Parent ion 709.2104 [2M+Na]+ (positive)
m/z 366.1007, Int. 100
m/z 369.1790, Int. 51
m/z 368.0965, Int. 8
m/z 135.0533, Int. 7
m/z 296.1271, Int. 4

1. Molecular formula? C16H17N5O2S
2. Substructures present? urea; thioether; benzene ring; pyrazole
3. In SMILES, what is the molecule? CSc1cnn(-c2ccccc2)c1NC(=O)NCc1ncoc1C
4. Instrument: Bruker timsTOF Pro 2
5. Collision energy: 20/40/60 eV combined
6. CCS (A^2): 256.6
